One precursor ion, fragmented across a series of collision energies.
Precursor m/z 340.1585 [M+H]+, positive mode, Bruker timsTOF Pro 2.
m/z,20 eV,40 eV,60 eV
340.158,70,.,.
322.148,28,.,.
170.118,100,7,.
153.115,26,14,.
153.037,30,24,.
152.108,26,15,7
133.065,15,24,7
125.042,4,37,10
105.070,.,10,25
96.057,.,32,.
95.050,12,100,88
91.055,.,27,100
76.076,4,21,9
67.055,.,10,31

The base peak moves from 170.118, C9H16NO2+, at the lowest energy to 91.055, C7H7+, at the highest.
Determine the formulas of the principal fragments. 322.148 C17H24NO3S+, 170.118 C9H16NO2+, 153.115 C9H15NO+, 153.037 C8H9OS+, 152.108 C9H14NO+, 133.065 C9H9O+, 125.042 C7H9S+, 105.070 C8H9+. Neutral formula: C17H25NO4S. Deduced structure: Cc1ccc(C)c(S(=O)(=O)C2(C(=O)NCCCO)CCCC2)c1.
